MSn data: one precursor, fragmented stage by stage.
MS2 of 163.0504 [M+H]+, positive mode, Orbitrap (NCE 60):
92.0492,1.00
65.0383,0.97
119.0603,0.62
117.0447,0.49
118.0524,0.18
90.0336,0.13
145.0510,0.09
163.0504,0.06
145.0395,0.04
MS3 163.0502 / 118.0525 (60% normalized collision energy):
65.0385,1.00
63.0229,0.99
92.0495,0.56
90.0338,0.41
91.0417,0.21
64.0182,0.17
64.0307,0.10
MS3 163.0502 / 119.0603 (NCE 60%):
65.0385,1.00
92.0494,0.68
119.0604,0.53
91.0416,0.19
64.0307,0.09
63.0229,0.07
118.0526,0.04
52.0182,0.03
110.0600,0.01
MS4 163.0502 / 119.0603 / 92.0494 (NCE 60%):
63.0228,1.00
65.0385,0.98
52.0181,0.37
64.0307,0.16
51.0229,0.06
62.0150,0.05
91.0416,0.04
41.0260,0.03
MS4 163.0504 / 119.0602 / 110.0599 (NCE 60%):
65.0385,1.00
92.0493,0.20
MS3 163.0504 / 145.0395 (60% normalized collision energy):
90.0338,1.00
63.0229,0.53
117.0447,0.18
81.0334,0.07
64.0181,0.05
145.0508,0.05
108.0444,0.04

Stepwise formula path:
C8H7N2O2+, minus CHO2 gives C7H6N2+
C8H7N2O2+, minus CO2 gives C7H7N2+, minus CHN gives C6H6N+
C8H7N2O2+, minus H2O gives C8H5N2O+
Empirical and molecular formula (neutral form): C8H6N2O2. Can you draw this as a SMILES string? [nH]1cnc2ccc(C(=O)O)cc12.
